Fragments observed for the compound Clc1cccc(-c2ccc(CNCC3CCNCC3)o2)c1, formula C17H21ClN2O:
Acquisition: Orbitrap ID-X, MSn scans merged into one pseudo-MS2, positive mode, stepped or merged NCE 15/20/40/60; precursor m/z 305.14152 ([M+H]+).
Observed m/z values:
'102.04632','9';'128.06188','45' (C10H8+);'129.01003','10';'138.99441','11';'139.00561','10'
'145.06460','11' (C10H9O+);'155.06013','10';'191.02555','100' (C11H8ClO+)
